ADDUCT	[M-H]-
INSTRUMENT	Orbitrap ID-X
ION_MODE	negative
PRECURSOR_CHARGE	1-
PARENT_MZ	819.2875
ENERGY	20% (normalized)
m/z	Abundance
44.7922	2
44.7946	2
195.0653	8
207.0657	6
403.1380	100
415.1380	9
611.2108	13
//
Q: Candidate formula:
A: C43H48O16
Q: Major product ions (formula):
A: 611.2108 C32H35O12-; 415.1380 C22H23O8-; 403.1380 C21H23O8-
Q: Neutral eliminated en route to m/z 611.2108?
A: C11H12O4
Q: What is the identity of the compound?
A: Dryocrassin ABBA
Q: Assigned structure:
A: CCCC(=O)c1c(O)c(CC2=C(O)C(C)(C)C(=O)C(C(C)=O)=C2O)c(O)c(Cc2c(O)c(CC3=C(O)C(C)(C)C(=O)C(C(C)=O)=C3O)c(O)c(C(=O)CCC)c2O)c1O
